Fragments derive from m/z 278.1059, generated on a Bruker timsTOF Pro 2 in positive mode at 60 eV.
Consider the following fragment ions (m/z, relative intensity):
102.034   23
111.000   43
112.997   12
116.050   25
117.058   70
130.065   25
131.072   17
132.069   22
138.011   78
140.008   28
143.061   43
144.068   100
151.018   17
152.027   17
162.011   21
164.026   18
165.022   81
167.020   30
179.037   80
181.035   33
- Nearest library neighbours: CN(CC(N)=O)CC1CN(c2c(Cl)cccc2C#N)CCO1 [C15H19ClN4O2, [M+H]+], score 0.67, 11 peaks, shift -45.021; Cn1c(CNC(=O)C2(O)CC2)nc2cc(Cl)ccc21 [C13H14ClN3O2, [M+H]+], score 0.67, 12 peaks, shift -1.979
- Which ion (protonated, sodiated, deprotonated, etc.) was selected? [M+H]+
- Exact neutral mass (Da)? 277.0982
- Formulas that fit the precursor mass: C9H13F2N5O3 (-0.1 ppm), C14H16ClN3O (+1.6 ppm), C13H16N3O2P (+2.2 ppm), C12H15N5OS (-4.0 ppm), C9H13F6N3 (-9.9 ppm); 28 CHNOPSFCl formulas within 10 ppm
- Assigned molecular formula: C14H16ClN3O
- Present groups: amide, aniline nitrogen, nitrile, benzene ring, aryl chloride
- Tentative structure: CC(=O)N1CCCN(c2cc(Cl)ccc2C#N)CC1
- Name: 2-(4-acetyl-1,4-diazepan-1-yl)-4-chlorobenzonitrile
